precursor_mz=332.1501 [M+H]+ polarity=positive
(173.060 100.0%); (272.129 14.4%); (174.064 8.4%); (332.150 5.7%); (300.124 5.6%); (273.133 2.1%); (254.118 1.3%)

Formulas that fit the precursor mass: C11H27ClN3O4P (+0.2 ppm), C13H24F3NO3S (-0.2 ppm), C11H19ClFN9 (-2.3 ppm), C18H21NO5 (+2.6 ppm), C12H26ClNO7 (+9.2 ppm); 43 CHNOPSFCl formulas within 10 ppm. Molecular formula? C18H21NO5. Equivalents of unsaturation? 9. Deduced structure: CCc1ccc2occ(C(=O)NC3(C(=O)OC)CCOCC3)c2c1. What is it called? methyl 4-(5-ethyl-1-benzofuran-3-amido)oxane-4-carboxylate. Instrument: Bruker timsTOF Pro 2. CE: 20 eV. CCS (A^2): 174.8.
